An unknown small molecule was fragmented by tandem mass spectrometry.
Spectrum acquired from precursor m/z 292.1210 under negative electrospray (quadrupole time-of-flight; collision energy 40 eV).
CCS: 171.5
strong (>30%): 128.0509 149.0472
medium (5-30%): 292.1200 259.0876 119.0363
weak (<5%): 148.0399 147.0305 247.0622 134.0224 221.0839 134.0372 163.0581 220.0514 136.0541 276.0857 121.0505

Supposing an [M-H]- ion, M works out to 292.1210 + 1.0073 = 293.1283 Da.
Mass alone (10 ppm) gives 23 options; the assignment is C16H15N5O, error +2.1 ppm, RDBE 12.
Top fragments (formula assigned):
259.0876 C15H9N5-, loss of CH5O
149.0472 C6H5N4O-, loss of C10H9N
148.0399 C6H4N4O-, loss of C10H10N
128.0509 C9H6N-, loss of C7H8N4O
119.0363 C5H3N4-, loss of C11H11NO
Bond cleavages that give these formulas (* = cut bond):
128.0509 *c1ccc2ncccc2c1
The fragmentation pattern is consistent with c1(N(C)C)ncncc1NC(=O)c1ccc2ncccc2c1, formula C16H15N5O.
